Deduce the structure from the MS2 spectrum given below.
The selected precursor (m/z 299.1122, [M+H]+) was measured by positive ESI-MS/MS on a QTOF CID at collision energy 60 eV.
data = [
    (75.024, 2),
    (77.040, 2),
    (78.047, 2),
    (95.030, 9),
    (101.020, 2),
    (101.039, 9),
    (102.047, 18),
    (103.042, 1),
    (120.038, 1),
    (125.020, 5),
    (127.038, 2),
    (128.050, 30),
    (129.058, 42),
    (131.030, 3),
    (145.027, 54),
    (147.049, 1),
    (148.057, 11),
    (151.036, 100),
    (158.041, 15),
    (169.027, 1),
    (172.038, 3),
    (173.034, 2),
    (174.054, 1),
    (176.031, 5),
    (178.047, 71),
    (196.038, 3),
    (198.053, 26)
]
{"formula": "C13H13F3N4O", "groups": "amide; benzene ring; trifluoromethyl", "smiles": "c1cc(-n2cc(CNC(=O)CC)nn2)cc(C(F)(F)F)c1"}
